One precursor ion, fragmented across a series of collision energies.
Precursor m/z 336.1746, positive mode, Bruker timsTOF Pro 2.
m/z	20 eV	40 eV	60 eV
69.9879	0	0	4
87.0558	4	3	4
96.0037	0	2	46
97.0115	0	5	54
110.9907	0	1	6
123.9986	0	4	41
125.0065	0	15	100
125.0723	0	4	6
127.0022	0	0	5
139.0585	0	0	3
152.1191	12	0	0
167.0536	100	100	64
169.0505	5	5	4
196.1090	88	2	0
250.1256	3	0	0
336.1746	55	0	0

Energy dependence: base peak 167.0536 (C9H11OS+) at low CE -> 125.0065 (C6H5OS+) at high CE.
- Anyone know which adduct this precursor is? [M+H]+
- Formula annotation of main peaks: 196.1090 C9H14N3O2+, 167.0536 C9H11OS+, 152.1191 C8H14N3+, 125.0065 C6H5OS+, 97.0115 C5H5S+, 96.0037 C5H4S+
- Determine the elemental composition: C17H25N3O2S
- Structure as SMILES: CC(C)Cc1ccc(C(=O)N2CCC(N3CCNC3=O)CC2)s1
- Annotated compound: 1-{1-[5-(2-methylpropyl)thiophene-2-carbonyl]piperidin-4-yl}imidazolidin-2-one
